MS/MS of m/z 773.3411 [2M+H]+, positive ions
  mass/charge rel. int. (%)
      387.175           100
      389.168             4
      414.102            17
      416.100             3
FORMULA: C21H26N2O3S
INSTRUMENT: Bruker timsTOF Pro 2
COLLISION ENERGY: 20 eV
CCS: 278.8
